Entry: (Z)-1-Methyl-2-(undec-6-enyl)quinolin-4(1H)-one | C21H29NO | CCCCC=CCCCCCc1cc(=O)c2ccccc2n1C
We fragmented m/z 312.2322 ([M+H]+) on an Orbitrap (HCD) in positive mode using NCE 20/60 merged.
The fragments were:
{159.068, 5.8} = C10H9NO+;{173.084, 25.4} = C11H11NO+;{186.092, 56.6} = C12H12NO+;{187.099, 5.5} = C12H13NO+;{200.107, 4.0} = C13H14NO+;{214.123, 2.0} = C14H16NO+;{312.233, 100.0} = C21H30NO+
